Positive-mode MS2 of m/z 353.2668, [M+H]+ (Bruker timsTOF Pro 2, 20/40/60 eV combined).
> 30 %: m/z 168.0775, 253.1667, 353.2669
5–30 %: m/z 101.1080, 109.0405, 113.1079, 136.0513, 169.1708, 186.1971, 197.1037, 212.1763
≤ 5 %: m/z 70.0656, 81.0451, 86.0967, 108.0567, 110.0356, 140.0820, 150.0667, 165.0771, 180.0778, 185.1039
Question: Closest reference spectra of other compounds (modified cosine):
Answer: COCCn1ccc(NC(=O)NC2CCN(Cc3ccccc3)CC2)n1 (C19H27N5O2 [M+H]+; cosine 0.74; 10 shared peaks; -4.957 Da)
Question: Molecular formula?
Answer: C17H32N6O2
Question: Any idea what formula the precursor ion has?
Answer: C17H33N6O2+
Question: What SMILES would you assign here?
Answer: COCCn1cc(NC(=O)NCC(C(C)C)N2CCN(C)CC2)cn1
Question: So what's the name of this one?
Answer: 3-[1-(2-methoxyethyl)-1H-pyrazol-4-yl]-1-[3-methyl-2-(4-methylpiperazin-1-yl)butyl]urea
